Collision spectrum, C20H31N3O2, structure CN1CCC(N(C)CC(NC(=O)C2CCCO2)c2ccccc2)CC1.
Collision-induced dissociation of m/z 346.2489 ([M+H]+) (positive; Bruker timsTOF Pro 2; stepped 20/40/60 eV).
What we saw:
ion 70.0653: 11 C4H8N+, ion 71.0494: 3 C4H7O+, ion 96.0809: 3 C6H10N+, ion 98.0966: 100 C6H12N+, ion 120.0810: 6 C8H10N+, ion 129.1390: 3 C7H17N2+, ion 218.1181: 10 C13H16NO2+, ion 346.2496: 88 C20H32N3O2+
